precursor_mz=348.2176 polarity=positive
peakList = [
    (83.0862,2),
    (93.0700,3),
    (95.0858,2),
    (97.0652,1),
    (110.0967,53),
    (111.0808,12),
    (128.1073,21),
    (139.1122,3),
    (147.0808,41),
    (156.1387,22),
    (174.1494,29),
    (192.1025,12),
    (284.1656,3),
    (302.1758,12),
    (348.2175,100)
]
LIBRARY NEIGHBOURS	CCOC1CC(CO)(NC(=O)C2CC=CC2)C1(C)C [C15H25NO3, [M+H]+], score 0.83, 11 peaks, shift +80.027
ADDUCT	[M+H]+
CANDIDATE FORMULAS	C20H29NO4 (+1.9 ppm), C14H30N5O3P (+4.9 ppm), C13H26FN7O3 (+6.4 ppm), C11H28F3N7S (+7.0 ppm), C16H31FN3O2P (-10.0 ppm); 22 CHNOPSFCl formulas within 10 ppm
FORMULA	C20H29NO4
SMILES	CCOC1CC(CO)(NC(=O)C2CCc3ccc(OC)cc32)C1(C)C
INSTRUMENT	Bruker timsTOF Pro 2
COLLISION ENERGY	20 eV
CCS	180.5
